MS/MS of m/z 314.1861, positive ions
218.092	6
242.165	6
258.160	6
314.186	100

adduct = [M+H]+
candidate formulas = C18H23N3O2 (-0.6 ppm), C12H29Cl2N5 (-3.8 ppm), C11H20FN9O (+4.3 ppm), C15H24FN3O3 (-4.3 ppm); 13 CHNOPSFCl formulas within 5 ppm
formula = C18H23N3O2
fragments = 258.160 C15H20N3O+, 242.165 C15H20N3+, 218.092 C11H12N3O2+
smiles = CCOC(=O)c1nc(NC2CCCCCC2)c2ccccc2n1
instrument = Orbitrap ID-X
collision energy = 20% (normalized)
